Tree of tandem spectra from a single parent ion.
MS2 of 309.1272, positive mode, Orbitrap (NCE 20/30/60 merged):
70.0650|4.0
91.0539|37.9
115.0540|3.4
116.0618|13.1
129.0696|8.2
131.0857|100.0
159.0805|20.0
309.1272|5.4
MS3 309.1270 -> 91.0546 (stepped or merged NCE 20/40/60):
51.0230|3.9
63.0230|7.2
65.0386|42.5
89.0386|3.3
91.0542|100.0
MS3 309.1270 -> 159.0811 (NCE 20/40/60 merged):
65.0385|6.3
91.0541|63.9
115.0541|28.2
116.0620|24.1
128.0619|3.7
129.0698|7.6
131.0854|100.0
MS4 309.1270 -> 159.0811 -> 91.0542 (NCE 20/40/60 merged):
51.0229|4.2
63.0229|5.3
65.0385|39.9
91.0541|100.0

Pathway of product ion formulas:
C15H21N2O3S+ -(C8H14N2O3S)-> C7H7+
C15H21N2O3S+ -(C4H10N2O2S)-> C11H11O+ -(C4H4O)-> C7H7+
adduct: [M+H]+
formula: C15H20N2O3S
smiles: Cc1cccc(C2(C(=O)N3CCC(S(N)(=O)=O)C3)CC2)c1
